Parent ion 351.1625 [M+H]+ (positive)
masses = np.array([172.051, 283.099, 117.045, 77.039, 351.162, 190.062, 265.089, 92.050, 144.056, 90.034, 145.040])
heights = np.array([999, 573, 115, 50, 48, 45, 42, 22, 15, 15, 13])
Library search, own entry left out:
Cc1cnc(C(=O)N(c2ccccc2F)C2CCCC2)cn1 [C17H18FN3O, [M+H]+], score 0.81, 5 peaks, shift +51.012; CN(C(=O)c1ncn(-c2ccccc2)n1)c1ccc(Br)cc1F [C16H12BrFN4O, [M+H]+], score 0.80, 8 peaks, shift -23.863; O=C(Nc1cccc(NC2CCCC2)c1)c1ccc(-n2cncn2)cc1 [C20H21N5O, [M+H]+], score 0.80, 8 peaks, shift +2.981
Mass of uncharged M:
350.1543
Anyone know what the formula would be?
C20H19FN4O
Anyone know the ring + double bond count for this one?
13
Structure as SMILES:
N(C(=O)c1ncn(-c2ccccc2)n1)(c1cccc(F)c1)C1CCCC1
Which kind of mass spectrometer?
Bruker timsTOF Pro 2
Collision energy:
stepped 20/40/60 eV
Collision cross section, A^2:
181.1
